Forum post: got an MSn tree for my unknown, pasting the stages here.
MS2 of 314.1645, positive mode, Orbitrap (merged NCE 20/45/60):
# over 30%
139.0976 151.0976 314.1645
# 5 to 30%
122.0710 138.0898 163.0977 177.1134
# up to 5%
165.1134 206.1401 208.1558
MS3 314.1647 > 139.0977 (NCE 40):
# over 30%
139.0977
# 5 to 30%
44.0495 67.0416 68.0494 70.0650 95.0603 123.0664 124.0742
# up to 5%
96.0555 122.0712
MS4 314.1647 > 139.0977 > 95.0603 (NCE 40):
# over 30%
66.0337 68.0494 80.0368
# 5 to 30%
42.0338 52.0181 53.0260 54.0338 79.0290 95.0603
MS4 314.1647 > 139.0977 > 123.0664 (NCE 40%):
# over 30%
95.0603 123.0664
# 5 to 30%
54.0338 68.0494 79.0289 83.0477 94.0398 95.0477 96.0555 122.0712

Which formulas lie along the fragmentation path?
C13H24N5O2S+ -(C7H13NO2S)-> C6H11N4+ -(CH4N2)-> C5H7N2+
C13H24N5O2S+ -(C7H13NO2S)-> C6H11N4+ -(CH4)-> C5H7N4+
ADDUCT	[M+H]+
FORMULA	C13H23N5O2S
SMILES	N(C)(C)c1cnnc(N2CCN(S(=O)(=O)CCC)CC2)c1
